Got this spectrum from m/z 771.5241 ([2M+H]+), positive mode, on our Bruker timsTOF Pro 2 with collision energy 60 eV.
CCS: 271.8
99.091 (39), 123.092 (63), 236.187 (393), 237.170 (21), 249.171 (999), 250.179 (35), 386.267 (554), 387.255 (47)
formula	C20H31N7O
fragments	386.267 C20H32N7O+, 249.171 C13H21N4O+, 236.187 C12H22N5+, 123.092 C7H11N2+, 99.091 C5H11N2+
groups	amide; tertiary amine; piperazine; pyrazole
smiles	Cc1nn(C)c(C)c1CC(=O)N1CCN(Cc2nnc3n2CCCCC3)CC1
